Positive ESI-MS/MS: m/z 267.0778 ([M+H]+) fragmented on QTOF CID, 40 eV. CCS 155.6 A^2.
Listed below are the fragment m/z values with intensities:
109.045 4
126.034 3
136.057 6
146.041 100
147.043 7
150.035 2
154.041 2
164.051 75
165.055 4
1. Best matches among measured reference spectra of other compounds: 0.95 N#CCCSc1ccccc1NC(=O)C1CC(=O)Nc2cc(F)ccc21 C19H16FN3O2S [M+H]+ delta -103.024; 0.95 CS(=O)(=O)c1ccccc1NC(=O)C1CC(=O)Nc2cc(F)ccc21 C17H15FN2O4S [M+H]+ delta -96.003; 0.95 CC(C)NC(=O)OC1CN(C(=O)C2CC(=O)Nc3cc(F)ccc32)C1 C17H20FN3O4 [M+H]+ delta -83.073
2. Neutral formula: C12H11FN2O4
3. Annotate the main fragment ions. 164.051 C9H7FNO+; 146.041 C9H5FN+; 136.057 C8H7FN+; 109.045 C7H6F+
4. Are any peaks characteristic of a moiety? 109.045 = fluorobenzyl
5. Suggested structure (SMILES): O=C1CC(C(=O)NCC(=O)O)c2ccc(F)cc2N1
